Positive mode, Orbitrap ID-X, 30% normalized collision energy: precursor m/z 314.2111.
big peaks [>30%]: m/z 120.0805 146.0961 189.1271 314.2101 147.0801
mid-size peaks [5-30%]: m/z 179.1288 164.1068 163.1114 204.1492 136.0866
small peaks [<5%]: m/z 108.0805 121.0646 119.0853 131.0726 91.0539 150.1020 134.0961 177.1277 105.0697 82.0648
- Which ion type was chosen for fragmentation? [M+H]+
- Candidate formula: C20H27NO2
- Which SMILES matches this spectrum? Cc1ccc(NCC(O)COc2cc(C)ccc2C(C)C)cc1
